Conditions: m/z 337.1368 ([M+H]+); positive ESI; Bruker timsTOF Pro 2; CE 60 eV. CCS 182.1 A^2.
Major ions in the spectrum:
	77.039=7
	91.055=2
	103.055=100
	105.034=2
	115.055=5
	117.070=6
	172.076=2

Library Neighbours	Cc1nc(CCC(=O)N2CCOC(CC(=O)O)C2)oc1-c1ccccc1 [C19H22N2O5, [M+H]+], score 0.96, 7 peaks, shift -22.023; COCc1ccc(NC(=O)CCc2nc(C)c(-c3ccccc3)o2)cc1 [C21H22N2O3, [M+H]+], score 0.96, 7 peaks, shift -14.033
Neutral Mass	336.1285
Formula	C17H18F2N2O3
Precursor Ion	C17H19F2N2O3+
Fragments	77.039 C3H6FO+
Smiles	Cc1nc(CCC(=O)N2CC(O)(C(F)F)C2)oc1-c1ccccc1
Name	1-[3-(difluoromethyl)-3-hydroxyazetidin-1-yl]-3-(4-methyl-5-phenyl-1,3-oxazol-2-yl)propan-1-one
